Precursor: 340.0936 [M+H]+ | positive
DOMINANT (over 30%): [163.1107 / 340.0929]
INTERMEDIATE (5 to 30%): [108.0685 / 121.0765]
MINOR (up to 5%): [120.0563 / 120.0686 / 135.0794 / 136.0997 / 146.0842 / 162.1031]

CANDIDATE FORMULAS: C10H10F5N7O (-1.1 ppm), C15H15F2N3O2S (+3.0 ppm), C10H21F3NO4PS (-5.2 ppm), C8H19ClFN3O8 (+5.5 ppm), C16H14N5O2P (-6.5 ppm); 87 CHNOPSFCl formulas within 10 ppm
FORMULA: C15H15F2N3O2S
FRAGMENTS: 121.0765 C7H9N2+, 120.0686 C7H8N2+, 108.0685 C6H8N2+
GROUPS: sulfonamide; benzene ring; pyridine; pyrrolidine; aryl fluoride
SMILES: O=S(=O)(Nc1cccnc1N1CCCC1)c1cc(F)ccc1F
INSTRUMENT: Bruker timsTOF Pro 2
COLLISION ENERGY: 20 eV
CCS: 169.5
